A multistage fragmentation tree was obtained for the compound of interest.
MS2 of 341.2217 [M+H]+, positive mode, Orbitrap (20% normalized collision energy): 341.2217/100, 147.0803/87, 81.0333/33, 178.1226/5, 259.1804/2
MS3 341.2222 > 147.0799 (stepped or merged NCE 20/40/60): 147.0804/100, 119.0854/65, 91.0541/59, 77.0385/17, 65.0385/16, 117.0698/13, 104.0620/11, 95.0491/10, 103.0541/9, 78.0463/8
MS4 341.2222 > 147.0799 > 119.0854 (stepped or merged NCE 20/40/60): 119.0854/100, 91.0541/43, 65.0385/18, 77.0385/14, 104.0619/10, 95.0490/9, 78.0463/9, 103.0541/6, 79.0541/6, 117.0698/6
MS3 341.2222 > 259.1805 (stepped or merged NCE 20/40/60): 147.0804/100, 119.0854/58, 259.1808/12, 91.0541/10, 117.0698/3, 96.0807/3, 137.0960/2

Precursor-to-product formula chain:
C21H29N2O2+ -(C11H18N2O)-> C10H11O+ -(CO)-> C9H11+
C21H29N2O2+ -(C5H6O)-> C16H23N2O+
1. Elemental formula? C21H28N2O2
2. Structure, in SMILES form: Cc1cc(C)c(C(=O)NCC2CCN(Cc3ccco3)CC2)c(C)c1
